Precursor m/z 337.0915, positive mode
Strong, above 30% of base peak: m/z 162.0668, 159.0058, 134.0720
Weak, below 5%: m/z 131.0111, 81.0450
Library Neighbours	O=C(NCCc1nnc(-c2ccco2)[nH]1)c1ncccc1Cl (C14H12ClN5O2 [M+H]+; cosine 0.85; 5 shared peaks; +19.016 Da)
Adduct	[M+H]+
Formula	C15H11F3N4O2
Fragments	159.0058 C7H2F3O+, 131.0111 C6H2F3+, 81.0450 C4H5N2+
Groups	amide, benzene ring, furan, aryl fluoride
Smiles	Fc1ccc(F)c(C(=O)NCCc2nnc(-c3ccco3)[nH]2)c1F
Name	2,3,6-trifluoro-N-{2-[5-(furan-2-yl)-4H-1,2,4-triazol-3-yl]ethyl}benzamide
Instrument	Bruker timsTOF Pro 2
Collision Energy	40 eV
Ccs	170.9
